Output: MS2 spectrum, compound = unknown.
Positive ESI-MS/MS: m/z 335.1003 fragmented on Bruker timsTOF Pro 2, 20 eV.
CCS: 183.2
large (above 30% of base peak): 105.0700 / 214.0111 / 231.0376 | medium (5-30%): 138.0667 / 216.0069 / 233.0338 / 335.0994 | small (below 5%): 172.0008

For [M+H]+ the neutral molecule weighs 335.1003 - 1.0073 = 334.0930.
92 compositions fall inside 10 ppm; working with C15H18N4OS2 (+2.5 ppm; RDBE 9).
Explained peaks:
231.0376 C7H11N4OS2+, loss of C8H8
214.0111 C7H8N3OS2+, loss of C8H11N
105.0700 C8H9+, loss of C7H10N4OS2
Cleaved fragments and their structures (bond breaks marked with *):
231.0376 *NC(=O)CSc1nnc(NC2CC2)s1
214.0111 *C(=O)CSc1nnc(NC2CC2)s1
105.0700 *C(C)c1ccccc1
The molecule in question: 2-{[5-(cyclopropylamino)-1,3,4-thiadiazol-2-yl]sulfanyl}-N-(1-phenylethyl)acetamide (C15H18N4OS2), SMILES CC(NC(=O)CSc1nnc(NC2CC2)s1)c1ccccc1.
